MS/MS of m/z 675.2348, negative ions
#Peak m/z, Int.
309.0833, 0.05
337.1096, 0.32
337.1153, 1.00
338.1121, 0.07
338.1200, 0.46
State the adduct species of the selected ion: [2M-H]-. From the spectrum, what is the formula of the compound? C15H19FN4O2S. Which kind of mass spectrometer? Bruker timsTOF Pro 2. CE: 40 eV. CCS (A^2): 243.5.
